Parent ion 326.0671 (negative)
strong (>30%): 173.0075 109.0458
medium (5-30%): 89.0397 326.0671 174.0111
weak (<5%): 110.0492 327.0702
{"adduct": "[M-H]-", "formula": "C15H15F2NO3S", "precursor_ion": "C15H14F2NO3S-", "rdbe": "8", "smiles": "Cc1c(F)cccc1S(=O)(=O)NC(CO)c1ccccc1F", "instrument": "Bruker timsTOF Pro 2", "collision_energy": "20/40/60 eV combined", "ccs": "165.0"}
